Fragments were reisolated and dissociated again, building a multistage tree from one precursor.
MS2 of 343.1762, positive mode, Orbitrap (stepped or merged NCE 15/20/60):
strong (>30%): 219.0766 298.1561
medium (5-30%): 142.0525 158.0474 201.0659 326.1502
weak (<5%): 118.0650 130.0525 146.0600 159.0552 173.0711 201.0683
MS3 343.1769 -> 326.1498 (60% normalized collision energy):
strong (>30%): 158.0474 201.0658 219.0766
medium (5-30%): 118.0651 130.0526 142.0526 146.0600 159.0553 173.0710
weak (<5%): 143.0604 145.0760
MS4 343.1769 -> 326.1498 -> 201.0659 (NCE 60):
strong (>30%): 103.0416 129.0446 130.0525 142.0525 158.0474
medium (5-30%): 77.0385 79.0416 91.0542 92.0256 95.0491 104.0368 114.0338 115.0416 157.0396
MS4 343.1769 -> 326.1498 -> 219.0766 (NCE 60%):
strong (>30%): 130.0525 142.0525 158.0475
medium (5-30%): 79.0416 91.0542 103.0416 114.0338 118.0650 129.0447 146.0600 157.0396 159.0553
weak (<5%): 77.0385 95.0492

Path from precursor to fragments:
C18H23N4O3+ -(H3N)-> C18H20N3O3+ -(C7H11NO)-> C11H9N2O2+
adduct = [M+H]+
formula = C18H22N4O3
smiles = COc1ccc(-n2ccc(C(=O)NC3(C(N)=O)CCCCC3)n2)cc1
